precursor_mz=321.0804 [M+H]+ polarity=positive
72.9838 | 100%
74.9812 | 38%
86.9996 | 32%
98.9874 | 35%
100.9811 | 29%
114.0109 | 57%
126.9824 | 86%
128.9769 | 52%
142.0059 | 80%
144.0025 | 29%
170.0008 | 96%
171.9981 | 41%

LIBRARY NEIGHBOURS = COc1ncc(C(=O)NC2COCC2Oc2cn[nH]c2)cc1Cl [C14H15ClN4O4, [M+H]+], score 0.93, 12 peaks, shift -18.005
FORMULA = C16H14ClFN2O2
GROUPS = amide, methoxy, benzene ring, pyridine, aryl fluoride, aryl chloride
SMILES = COc1ncc(C(=O)N2CCC2c2cccc(F)c2)cc1Cl
INSTRUMENT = Bruker timsTOF Pro 2
COLLISION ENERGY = 60 eV
CCS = 173.3
